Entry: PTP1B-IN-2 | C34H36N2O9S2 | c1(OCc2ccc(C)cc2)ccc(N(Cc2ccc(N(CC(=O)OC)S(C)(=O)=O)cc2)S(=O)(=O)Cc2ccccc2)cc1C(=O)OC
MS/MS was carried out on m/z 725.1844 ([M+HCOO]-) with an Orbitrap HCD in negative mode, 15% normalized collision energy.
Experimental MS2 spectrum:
strong (>30%): 155.0170 [C7H7O2S-] 78.9855 [CH3O2S-]
medium (5-30%): 63.9621 [O2S-]
weak (<5%): 199.0069
